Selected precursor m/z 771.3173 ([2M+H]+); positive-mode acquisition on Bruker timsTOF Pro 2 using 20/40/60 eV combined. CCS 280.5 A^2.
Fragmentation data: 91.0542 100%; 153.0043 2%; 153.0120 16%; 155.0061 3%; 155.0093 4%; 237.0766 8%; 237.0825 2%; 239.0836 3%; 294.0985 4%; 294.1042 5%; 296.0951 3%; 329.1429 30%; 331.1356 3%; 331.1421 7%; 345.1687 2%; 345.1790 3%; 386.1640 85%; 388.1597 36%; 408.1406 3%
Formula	C21H24ClN3O2
Precursor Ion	C42H49Cl2N6O4+
Fragments	153.0120 C8H6ClO+, 91.0542 C7H7+
Diagnostic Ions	91.0542 = benzyl/tropylium
Rdbe	11
Smiles	Cc1ccc(Cl)cc1C(=O)N1CCN(C(=O)N(C)Cc2ccccc2)CC1
